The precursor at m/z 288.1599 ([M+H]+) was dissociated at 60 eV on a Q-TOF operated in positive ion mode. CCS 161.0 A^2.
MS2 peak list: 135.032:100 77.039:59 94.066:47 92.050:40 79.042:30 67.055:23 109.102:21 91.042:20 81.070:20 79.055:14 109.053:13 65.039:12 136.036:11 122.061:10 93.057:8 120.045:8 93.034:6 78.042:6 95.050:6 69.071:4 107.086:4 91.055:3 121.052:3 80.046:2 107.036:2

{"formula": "C17H21NO3", "smiles": "COc1ccccc1N1C(=O)C2CCC(C)(C1=O)C2(C)C", "name": "3-(2-methoxyphenyl)-1,8,8-trimethyl-3-azabicyclo[3.2.1]octane-2,4-dione"}
